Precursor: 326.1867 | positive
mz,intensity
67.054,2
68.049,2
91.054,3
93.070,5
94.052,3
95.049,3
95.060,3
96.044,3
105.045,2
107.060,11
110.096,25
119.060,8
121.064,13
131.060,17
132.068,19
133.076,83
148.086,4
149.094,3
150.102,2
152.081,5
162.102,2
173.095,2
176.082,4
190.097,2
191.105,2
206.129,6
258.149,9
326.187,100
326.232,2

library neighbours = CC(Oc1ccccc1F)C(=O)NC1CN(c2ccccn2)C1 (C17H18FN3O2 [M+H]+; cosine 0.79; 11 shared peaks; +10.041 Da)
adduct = [M+H]+
neutral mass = 325.1790
formula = C19H23N3O2
diagnostic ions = 91.054 = benzyl/tropylium
smiles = CC(C)c1ccc(OCC(=O)NC2CN(c3ccccn3)C2)cc1
name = 2-[4-(propan-2-yl)phenoxy]-N-[1-(pyridin-2-yl)azetidin-3-yl]acetamide
instrument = Orbitrap ID-X
collision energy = stepped or merged NCE 20/45/60
